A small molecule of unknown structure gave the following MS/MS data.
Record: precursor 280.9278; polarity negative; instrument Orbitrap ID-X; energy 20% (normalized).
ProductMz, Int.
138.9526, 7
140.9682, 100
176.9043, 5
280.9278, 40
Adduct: [M-H]-
Neutral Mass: 281.9360
Formula: C4H10O6S4
Groups: sulfonic acid
Smiles: O=S(=O)(O)CCSSCCS(=O)(=O)O
